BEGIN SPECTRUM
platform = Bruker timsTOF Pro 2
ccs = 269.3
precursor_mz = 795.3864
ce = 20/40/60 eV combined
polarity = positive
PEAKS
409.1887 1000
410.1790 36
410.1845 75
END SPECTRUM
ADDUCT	[2M+Na]+
FORMULA	C17H30N4O4S
SMILES	CCCN(CCC)S(=O)(=O)N1CCN(CCNC(=O)c2ccco2)CC1
